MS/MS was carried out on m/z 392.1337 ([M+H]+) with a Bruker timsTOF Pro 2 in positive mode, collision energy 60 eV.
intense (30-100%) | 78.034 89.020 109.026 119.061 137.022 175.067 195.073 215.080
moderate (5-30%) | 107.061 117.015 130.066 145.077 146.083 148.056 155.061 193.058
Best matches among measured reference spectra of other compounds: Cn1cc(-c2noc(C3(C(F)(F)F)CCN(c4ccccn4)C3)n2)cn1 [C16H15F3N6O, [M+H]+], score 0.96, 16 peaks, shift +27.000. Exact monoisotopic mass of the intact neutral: 391.1256. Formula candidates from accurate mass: C18H16F3N5O2 (+2.1 ppm), C11H24F2N5O4PS (+2.4 ppm), C13H31ClN3O2PS2 (-5.0 ppm), C14H25Cl2F2N3O3 (+5.9 ppm); 125 CHNOPSFCl formulas within 10 ppm. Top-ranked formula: C18H16F3N5O2. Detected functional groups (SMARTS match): methoxy, pyridine, pyrrolidine, trifluoromethyl. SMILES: COc1ncccc1-c1noc(C2(C(F)(F)F)CCN(c3ccccn3)C2)n1.
